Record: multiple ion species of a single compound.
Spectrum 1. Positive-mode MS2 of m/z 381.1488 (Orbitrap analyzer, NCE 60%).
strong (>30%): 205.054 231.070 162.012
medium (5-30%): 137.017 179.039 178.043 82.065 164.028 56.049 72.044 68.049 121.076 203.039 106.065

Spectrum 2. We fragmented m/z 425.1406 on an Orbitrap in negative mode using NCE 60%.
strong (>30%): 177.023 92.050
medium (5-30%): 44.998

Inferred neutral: 380.1415 from 381.1488 as [M+H]+; 380.1424 from 425.1406 as [M+HCOO]-
- Molecular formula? C19H20N6OS
- Which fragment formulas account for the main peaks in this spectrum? from the [M+HCOO]- precursor, 177.023 C7H5N4S-; 92.050 C6H6N-
- Molecular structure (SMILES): O=C(CN1CCN(c2ccnc(-c3nccs3)n2)CC1)Nc1ccccc1
